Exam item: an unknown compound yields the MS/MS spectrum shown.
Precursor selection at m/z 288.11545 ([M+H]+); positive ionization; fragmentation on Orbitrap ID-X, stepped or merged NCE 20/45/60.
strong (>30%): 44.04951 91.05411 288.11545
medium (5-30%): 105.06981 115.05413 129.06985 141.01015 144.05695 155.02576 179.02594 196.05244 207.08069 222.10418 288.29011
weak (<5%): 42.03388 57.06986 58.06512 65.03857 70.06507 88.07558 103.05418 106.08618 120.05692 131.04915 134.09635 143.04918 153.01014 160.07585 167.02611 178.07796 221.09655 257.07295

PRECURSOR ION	C17H19ClNO+
FRAGMENTS	196.05244 C10H11ClNO+, 179.02594 C10H8ClO+, 155.02576 C8H8ClO+, 141.01015 C7H6ClO+, 129.06985 C10H9+, 105.06981 C8H9+, 91.05411 C7H7+, 44.04951 C2H6N+
FORMULA	C17H18ClNO
SMILES	CN1CCc2cc(Cl)c(O)cc2C(c2ccccc2)C1
NAME	UNII-UGT5535REQ
